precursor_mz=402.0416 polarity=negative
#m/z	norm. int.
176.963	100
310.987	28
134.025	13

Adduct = [M-H]-
Formula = C19H15Cl2N3O3
Precursor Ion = C19H14Cl2N3O3-
Smiles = O=C(Cn1ncc(Cl)c(Cl)c1=O)Nc1ccc(OCc2ccccc2)cc1
Instrument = Bruker timsTOF Pro 2
Collision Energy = 20 eV
Ccs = 217.0
